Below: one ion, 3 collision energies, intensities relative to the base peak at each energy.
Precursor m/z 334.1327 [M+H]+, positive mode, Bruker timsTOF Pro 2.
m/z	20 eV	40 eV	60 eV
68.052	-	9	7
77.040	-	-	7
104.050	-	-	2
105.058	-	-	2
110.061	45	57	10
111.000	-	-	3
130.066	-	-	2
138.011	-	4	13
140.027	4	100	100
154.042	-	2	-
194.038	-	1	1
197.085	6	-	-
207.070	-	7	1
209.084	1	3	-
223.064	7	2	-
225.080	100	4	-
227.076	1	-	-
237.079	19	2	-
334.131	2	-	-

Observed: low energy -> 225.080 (C11H14ClN2O+) base peak; high energy -> 140.027 (C7H7ClN+) base peak.
1. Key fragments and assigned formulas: 237.079 C12H14ClN2O+; 225.080 C11H14ClN2O+; 140.027 C7H7ClN+; 138.011 C7H5ClN+; 110.061 C6H8NO+
2. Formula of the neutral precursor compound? C17H20ClN3O2
3. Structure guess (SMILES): Cc1noc(C)c1CN(C)C1CCN(c2ccccc2Cl)C1=O
